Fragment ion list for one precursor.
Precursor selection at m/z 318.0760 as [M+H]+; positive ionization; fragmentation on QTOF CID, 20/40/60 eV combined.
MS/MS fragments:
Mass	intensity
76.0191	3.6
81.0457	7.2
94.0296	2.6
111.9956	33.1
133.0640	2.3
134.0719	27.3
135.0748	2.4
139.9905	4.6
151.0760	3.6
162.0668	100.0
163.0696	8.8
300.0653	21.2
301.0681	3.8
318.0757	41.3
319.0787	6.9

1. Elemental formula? C14H12ClN5O2
2. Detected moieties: amide, pyridine, furan, aryl chloride
3. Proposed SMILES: O=C(NCCc1nnc(-c2ccco2)[nH]1)c1ncccc1Cl
